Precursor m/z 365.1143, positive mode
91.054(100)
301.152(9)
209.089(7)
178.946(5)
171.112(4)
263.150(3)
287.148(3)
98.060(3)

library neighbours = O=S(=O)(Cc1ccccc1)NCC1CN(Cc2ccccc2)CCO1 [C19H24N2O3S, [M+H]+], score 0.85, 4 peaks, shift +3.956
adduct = [M+H]+
neutral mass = 364.1068
formula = C15H19F3N2O3S
smiles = O=C(CCC(F)(F)F)N1CCN(S(=O)(=O)Cc2ccccc2)CC1
instrument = Orbitrap ID-X
collision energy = NCE 20
